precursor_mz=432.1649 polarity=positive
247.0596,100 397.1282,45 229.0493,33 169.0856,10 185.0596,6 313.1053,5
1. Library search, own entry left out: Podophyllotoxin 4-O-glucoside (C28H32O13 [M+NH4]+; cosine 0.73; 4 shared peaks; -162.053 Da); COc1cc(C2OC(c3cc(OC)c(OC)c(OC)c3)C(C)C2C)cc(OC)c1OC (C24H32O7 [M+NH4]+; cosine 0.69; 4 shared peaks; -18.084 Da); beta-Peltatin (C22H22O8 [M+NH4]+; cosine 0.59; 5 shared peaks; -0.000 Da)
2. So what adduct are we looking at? [M+NH4]+
3. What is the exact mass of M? 414.1315
4. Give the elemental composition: C22H22O8
5. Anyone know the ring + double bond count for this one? 12
6. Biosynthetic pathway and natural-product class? Shikimates and Phenylpropanoids; Lignans; Arylnaphthalene and aryltetralin lignans
7. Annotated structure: COc1cc(C2c3cc4c(cc3C(O)C3COC(=O)C23)OCO4)cc(OC)c1OC
8. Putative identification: podophyllotoxin
9. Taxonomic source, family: Berberidaceae
10. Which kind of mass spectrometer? Orbitrap ID-X
11. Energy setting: NCE 15%
